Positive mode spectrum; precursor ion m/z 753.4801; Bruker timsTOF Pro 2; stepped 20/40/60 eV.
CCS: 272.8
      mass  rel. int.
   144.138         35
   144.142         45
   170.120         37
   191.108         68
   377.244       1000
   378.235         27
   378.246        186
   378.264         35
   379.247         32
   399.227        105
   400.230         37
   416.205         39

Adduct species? [2M+H]+. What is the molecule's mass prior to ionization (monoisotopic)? 376.2362. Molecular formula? C21H32N2O4. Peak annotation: 377.244 C21H33N2O4+; 191.108 C12H15O2+; 144.138 C8H18NO+. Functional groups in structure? urea, benzene ring, pyrrolidine. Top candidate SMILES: N(CC(C)(C)c1ccc2c(c1)OCCO2)C(=O)N1CCC(OCC(C)C)C1.
